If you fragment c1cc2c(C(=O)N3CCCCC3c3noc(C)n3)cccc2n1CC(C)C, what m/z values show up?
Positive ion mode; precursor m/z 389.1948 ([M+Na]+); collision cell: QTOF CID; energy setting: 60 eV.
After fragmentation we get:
**30-100%** 116.0503	129.0578	172.1125	200.1067
**5-30%** 144.0450
Ion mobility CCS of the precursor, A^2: 204.1
